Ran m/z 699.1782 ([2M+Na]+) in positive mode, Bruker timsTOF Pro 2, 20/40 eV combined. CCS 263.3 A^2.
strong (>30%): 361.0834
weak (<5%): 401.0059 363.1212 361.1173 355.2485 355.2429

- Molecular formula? C18H15ClN4O
- Give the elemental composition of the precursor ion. C36H30Cl2N8NaO2+
